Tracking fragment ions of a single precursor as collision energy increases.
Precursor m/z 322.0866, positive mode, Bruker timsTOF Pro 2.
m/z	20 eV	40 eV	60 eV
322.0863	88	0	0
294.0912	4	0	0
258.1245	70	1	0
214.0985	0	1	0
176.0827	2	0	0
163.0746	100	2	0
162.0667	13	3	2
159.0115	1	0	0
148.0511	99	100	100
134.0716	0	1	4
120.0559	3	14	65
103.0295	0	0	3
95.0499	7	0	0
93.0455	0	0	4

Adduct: [M+H]+
Formula: C14H15N3O4S
Smiles: Cc1cc(S(=O)(=O)N2c3ncccc3NC(=O)C2C)c(C)o1
